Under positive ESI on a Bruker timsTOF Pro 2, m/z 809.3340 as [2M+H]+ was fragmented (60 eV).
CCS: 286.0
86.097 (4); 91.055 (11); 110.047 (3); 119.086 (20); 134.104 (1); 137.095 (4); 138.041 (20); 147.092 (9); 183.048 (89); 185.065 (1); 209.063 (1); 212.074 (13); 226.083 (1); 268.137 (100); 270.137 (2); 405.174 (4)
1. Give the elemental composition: C18H24N6O3S
2. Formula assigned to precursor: C36H49N12O6S2+
3. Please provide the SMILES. CC(C)CC(NS(=O)(=O)c1ccc(C(C)C)cc1)c1nc(-c2nnc[nH]2)no1
4. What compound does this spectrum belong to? N-{3-methyl-1-[3-(4H-1,2,4-triazol-3-yl)-1,2,4-oxadiazol-5-yl]butyl}-4-(propan-2-yl)benzene-1-sulfonamide
